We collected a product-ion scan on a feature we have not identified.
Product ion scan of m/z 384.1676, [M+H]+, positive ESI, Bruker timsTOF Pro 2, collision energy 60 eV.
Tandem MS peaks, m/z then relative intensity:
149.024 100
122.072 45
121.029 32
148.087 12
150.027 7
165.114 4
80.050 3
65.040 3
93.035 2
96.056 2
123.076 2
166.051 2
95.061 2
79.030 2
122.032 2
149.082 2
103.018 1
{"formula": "C19H21N5O4", "groups": "carboxylic acid; amide; aniline nitrogen; benzene ring; piperazine; pyrimidine", "smiles": "O=C(O)c1cccc(C(=O)NCCC(=O)N2CCN(c3ncccn3)CC2)c1", "name": "3-({3-oxo-3-[4-(pyrimidin-2-yl)piperazin-1-yl]propyl}carbamoyl)benzoic acid"}
